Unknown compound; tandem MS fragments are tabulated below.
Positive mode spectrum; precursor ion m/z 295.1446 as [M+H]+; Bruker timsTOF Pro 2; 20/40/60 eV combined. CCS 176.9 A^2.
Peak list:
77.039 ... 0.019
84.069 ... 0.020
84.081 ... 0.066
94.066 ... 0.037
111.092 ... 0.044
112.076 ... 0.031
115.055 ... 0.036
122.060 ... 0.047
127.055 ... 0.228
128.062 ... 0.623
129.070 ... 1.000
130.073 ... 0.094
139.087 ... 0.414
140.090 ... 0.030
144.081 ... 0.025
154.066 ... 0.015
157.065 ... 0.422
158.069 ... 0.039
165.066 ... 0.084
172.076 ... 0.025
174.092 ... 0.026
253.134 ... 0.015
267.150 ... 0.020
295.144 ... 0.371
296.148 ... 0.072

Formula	C18H18N2O2
Smiles	c1ccc2c(c1)CC1C(C(=O)Nc3noc4c3CCCC4)C21
